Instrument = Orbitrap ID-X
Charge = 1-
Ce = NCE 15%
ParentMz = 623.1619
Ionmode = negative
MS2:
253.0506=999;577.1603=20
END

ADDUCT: [M+HCOO]-
NEUTRAL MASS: 578.1636
CANDIDATE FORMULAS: C27H30O14 (+0.2 ppm), C21H36Cl2N2O12 (-1.4 ppm), C16H37F2N4O10PS2 (-3.4 ppm), C23H35ClF3O9P (-3.9 ppm); 399 CHNOPSFCl formulas within 5 ppm
FORMULA: C27H30O14
PRECURSOR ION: C28H31O16-
RDBE: 13
CLASS: Phenylpropanoids and polyketides > Flavonoids
NP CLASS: Shikimates and Phenylpropanoids > Flavonoids
NAME: Chrysin 7-O-beta-gentiobioside
SMILES: O=c1cc(-c2ccccc2)oc2cc(OC3OC(COC4OC(CO)C(O)C(O)C4O)C(O)C(O)C3O)cc(O)c12
REPORTED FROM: Spartium junceum
